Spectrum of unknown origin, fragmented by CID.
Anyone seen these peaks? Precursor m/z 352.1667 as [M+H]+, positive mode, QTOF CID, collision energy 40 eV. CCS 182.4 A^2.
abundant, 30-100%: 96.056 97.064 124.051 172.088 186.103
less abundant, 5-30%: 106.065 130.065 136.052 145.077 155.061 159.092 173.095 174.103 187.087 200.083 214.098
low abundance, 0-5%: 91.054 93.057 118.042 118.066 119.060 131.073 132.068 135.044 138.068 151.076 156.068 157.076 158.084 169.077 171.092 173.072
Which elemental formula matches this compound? C20H21N3O3. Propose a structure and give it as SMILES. COc1cc(C)ccc1OCC(=O)Nc1c(C)cnn1-c1ccccc1.
